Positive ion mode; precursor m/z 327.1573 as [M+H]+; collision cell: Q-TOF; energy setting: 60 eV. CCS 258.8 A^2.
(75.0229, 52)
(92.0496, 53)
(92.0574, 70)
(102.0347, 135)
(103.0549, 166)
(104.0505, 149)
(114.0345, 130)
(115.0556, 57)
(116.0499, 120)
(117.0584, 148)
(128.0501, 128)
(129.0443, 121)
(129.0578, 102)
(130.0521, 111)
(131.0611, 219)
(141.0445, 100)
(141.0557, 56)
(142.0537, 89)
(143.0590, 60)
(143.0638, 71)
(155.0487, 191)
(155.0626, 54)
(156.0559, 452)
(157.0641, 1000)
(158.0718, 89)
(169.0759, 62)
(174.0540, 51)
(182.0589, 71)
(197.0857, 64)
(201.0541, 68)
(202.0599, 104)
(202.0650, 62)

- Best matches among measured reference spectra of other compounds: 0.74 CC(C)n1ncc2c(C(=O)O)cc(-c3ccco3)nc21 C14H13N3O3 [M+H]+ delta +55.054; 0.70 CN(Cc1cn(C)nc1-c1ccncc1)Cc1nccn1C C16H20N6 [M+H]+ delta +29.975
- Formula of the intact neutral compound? C16H18N6O2
- Ion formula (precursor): C16H19N6O2+
- For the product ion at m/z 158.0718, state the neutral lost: C7H11N3O2
- Compute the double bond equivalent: 11
- Output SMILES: CCC(C)n1ncc2c(C(=O)O)cc(C=Cc3cn(C)nn3)nc21
